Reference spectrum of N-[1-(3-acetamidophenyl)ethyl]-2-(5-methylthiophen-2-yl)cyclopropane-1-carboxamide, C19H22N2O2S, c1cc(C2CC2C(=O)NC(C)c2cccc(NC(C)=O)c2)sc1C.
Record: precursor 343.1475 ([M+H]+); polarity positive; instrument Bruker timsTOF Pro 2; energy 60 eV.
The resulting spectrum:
+++, >30%: [120.0812 [C8H10N+] 103.0546 [C8H7+]]
++, 5-30%: [77.0393 [C6H5+] 118.0655 [C8H8N+] 119.0733 [C8H9N+] 93.0702 94.0658 [C6H8N+] 93.0576 [C6H7N+]]
CCS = 180.5
